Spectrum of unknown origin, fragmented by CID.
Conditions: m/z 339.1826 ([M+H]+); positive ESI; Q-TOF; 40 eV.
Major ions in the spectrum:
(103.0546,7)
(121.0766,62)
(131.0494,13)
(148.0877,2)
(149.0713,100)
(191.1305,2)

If [M+H]+ is correct, the neutral compound is 339.1826 - 1.0073 = 338.1753 Da.
Mass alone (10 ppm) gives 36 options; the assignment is C19H22N4O2, error +3.1 ppm, RDBE 11.
Explaining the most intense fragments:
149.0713 C8H9N2O+, loss of C11H14N2O
131.0494 C9H7O+, loss of C10H16N4O
121.0766 C7H9N2+, loss of C12H14N2O2
103.0546 C8H7+, loss of C11H16N4O2
Substructure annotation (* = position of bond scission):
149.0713 *C(=O)CCc1ccnc(C)n1
131.0494 *C(=O)CC(*)c1ccccc1
121.0766 *CCc1ccnc(C)n1
103.0546 *CC(*)c1ccccc1
Taken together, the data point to Cc1nccc(CCC(=O)N2CCNC(=O)CC2c2ccccc2)n1 (C19H22N4O2).
